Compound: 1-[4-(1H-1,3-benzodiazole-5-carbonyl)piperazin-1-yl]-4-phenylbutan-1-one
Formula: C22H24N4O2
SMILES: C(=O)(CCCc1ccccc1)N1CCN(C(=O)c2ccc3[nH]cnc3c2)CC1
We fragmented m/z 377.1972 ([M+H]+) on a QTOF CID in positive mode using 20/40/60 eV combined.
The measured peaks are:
       mz Rel. Int. annotation
 377.1974        12 C22H25N4O2+
 231.1247         8 C12H15N4O+
 145.0403       100  C8H5N2O+
 129.0703         2    C10H9+
 117.0450        23   C7H5N2+
  91.0544         6     C7H7+
  90.0340         3
CCS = 187.2
